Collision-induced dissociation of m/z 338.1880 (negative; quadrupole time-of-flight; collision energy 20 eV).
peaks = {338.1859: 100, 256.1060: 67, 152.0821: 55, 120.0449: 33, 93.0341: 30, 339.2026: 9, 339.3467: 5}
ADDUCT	[M-H]-
NEUTRAL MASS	339.1947
FORMULA	C20H25N3O2
RDBE	10
GROUPS	amide; benzene ring; imidazole
SMILES	C1CCC2(C1)CC(NC(=O)CCc1cncn1C)c1ccccc1O2
NAME	N-{3,4-dihydrospiro[1-benzopyran-2,1'-cyclopentan]-4-yl}-3-(1-methyl-1H-imidazol-5-yl)propanamide
